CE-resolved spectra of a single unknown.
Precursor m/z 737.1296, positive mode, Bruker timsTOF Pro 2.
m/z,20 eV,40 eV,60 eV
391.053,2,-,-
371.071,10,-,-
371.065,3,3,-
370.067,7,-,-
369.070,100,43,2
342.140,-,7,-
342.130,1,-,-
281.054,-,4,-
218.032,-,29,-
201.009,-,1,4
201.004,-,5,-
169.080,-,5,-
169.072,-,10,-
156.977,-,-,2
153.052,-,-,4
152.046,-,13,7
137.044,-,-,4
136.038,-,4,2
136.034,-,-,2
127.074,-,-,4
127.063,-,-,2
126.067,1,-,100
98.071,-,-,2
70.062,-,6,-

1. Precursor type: [2M+H]+
2. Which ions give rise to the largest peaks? 169.072 C6H9N4O2+, 152.046 C6H6N3O2+, 126.067 C5H8N3O+
3. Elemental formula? C14H16N4O4S2
4. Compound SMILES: CC1CC(NC(=O)Nc2nccn(C)c2=O)c2ccsc2S1(=O)=O
